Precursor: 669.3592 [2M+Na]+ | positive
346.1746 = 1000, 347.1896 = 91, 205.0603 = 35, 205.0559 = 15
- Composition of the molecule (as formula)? C16H25N3O4
- Functional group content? amide; methoxy; pyrimidine
- Structure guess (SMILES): COCCn1cc(CNC(=O)CC2(C)CCCC2)c(=O)[nH]c1=O
- Instrument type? Bruker timsTOF Pro 2
- Collision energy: 60 eV
- CCS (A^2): 264.9
